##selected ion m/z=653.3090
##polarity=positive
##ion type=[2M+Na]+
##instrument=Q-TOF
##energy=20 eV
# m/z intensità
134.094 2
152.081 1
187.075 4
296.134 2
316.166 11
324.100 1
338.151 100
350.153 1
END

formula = C17H21N3O3
smiles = CC1Cc2ccccc2N1C(=O)CCCN1C(=O)CN(C)C1=O
name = 1-methyl-3-[4-(2-methyl-2,3-dihydro-1H-indol-1-yl)-4-oxobutyl]imidazolidine-2,4-dione
